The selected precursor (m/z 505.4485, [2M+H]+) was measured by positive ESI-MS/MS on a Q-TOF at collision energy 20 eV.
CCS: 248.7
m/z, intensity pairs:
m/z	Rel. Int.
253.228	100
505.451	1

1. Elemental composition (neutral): C15H28N2O
2. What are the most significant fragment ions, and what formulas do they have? 253.228 C15H29N2O+
